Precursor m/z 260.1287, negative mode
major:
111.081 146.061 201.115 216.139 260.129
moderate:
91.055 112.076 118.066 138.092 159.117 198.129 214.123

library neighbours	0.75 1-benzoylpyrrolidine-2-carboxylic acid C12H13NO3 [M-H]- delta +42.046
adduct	[M-H]-
formula	C15H19NO3
precursor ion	C15H18NO3-
smiles	c1cccc(C2(C(=O)N(C)CC(=O)O)CCCC2)c1
instrument	Orbitrap ID-X
collision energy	30% (normalized)
